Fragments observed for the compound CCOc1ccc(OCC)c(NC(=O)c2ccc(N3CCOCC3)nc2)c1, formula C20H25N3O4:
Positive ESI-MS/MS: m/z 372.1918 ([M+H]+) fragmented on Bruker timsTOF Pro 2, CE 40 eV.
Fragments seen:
DOMINANT (30-100%): [191.0822 [C10H11N2O2+]	314.1142 [C16H16N3O4+]]
INTERMEDIATE (5-30%): [147.0560 [C8H7N2O+]	270.0875 [C14H12N3O3+]	343.1534 [C18H21N3O4+]	372.1923 [C20H26N3O4+]]
MINOR (0-5%): [344.1577]
CCS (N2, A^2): 202.1
